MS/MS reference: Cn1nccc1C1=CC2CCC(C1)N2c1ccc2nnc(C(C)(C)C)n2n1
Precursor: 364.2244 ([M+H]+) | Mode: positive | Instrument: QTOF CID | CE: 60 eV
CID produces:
91.055=73
95.060=100
107.062=33
117.058=35
121.052=36
130.066=35
132.070=58
136.062=91
145.077=61
146.081=50
192.125=48
CCS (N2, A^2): 193.2
